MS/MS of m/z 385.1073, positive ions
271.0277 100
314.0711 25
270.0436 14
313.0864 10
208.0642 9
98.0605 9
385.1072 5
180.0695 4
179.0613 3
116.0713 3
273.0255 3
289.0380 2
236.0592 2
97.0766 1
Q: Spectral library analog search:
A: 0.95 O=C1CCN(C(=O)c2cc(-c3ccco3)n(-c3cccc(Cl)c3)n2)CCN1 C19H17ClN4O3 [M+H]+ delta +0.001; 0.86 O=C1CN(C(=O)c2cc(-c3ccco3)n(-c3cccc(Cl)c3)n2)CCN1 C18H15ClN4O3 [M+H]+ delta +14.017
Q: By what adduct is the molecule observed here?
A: [M+H]+
Q: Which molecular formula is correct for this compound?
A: C19H17ClN4O3
Q: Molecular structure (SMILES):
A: C(=O)(c1cc(-c2ccco2)n(-c2ccc(Cl)cc2)n1)N1CCNC(=O)CC1
Q: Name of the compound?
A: 1-[1-(4-chlorophenyl)-5-(furan-2-yl)-1H-pyrazole-3-carbonyl]-1,4-diazepan-5-one
Q: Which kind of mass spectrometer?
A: Bruker timsTOF Pro 2
Q: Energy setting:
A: 40 eV
Q: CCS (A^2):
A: 188.6
